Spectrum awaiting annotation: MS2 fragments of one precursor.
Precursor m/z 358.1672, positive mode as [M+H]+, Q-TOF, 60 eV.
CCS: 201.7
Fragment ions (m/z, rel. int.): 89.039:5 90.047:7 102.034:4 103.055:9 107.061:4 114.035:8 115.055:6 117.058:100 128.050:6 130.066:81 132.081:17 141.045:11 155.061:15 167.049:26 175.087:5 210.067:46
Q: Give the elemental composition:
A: C21H19N5O
Q: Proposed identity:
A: 1-(3-cyanophenyl)-N-[cyclopropyl(pyridin-3-yl)methyl]-5-methyl-1H-pyrazole-3-carboxamide
Q: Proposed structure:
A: Cc1cc(C(=O)NC(c2cccnc2)C2CC2)nn1-c1cccc(C#N)c1
